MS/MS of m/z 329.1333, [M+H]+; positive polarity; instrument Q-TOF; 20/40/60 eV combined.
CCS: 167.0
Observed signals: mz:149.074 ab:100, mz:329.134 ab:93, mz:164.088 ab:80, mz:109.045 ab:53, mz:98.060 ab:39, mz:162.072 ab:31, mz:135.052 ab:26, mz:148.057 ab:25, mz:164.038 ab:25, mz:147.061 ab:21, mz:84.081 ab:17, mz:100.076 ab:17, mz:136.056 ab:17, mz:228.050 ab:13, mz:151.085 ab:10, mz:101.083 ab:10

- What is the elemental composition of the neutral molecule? C15H21FN2O3S
- Propose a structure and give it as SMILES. CC1CN(S(=O)(=O)N2CCc3ccc(F)cc3C2C)CCO1
- Can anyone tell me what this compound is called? 7-fluoro-1-methyl-2-[(2-methylmorpholin-4-yl)sulfonyl]-1,2,3,4-tetrahydroisoquinoline
